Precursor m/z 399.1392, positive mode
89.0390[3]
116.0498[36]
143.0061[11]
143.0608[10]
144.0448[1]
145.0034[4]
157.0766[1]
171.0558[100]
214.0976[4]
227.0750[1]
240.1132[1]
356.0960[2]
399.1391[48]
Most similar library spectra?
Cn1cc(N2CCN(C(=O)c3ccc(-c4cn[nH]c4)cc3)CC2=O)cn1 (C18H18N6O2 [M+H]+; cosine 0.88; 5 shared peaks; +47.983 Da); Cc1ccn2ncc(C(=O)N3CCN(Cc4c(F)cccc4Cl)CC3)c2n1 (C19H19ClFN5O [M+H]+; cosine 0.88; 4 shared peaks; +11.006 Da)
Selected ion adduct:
[M+H]+
Provide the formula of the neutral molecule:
C21H20ClFN4O
Peak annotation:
214.0976 C12H12N3O+; 171.0558 C10H7N2O+; 143.0608 C9H7N2+; 143.0061 C7H5ClF+; 116.0498 C8H6N+
Predicted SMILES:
O=C(c1cncn1-c1ccccc1)N1CCN(Cc2c(F)cccc2Cl)CC1
Instrument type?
Bruker timsTOF Pro 2
Energy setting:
stepped 20/40/60 eV
Collision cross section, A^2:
194.0
